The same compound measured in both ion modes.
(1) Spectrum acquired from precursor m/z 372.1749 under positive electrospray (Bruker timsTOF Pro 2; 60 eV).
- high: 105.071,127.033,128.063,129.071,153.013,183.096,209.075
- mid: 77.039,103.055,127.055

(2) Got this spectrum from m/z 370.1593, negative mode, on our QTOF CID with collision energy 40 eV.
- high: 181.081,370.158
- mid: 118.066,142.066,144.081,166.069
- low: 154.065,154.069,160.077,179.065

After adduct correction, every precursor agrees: 371.1676 from 372.1749 as [M+H]+; 371.1666 from 370.1593 as [M-H]-.
Deduce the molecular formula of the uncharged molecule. C20H25N3O2S
Major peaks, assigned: from the [M+H]+ precursor, 209.075 C10H13N2OS+, 183.096 C9H15N2S+, 153.013 C6H5N2OS+, 129.071 C10H9+, 105.071 C8H9+
Can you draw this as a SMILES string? c12nc(NC(=O)N3CC(O)CC3c3ccccc3)sc1CC(C)(C)CC2
